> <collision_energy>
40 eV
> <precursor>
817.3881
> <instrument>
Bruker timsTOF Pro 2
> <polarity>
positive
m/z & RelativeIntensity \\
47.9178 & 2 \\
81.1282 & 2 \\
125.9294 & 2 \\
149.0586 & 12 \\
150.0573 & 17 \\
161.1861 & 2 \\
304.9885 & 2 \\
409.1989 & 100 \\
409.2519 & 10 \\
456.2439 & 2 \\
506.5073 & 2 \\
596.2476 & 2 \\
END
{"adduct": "[2M+H]+", "neutral_mass": "408.1910", "formula": "C21H24N6O3", "fragments": "409.1989 C21H25N6O3+, 149.0586 C9H9O2+", "groups": "amide; methoxy; benzene ring; piperazine; pyrimidine", "smiles": "C1CN(C(=O)c2nc3nc(C)cc(C)n3n2)CCN1C(=O)c1ccc(C)c(OC)c1"}
